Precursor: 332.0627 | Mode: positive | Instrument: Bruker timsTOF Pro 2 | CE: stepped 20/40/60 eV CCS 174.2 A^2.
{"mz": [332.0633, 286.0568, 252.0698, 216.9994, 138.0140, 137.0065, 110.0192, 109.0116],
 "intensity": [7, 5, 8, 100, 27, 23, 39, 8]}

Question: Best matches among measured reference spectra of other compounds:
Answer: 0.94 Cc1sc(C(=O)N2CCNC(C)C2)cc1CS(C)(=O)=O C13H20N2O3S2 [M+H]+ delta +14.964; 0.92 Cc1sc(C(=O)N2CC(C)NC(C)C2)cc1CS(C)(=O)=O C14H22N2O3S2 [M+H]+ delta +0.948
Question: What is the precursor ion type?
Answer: [M+H]+
Question: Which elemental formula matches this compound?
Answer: C13H17NO5S2
Question: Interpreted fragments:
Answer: 252.0698 C12H14NO3S+, 216.9994 C8H9O3S2+, 138.0140 C7H6OS+, 137.0065 C7H5OS+, 110.0192 C6H6S+
Question: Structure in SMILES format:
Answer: Cc1sc(C(=O)N2CCCC2C(=O)O)cc1CS(C)(=O)=O
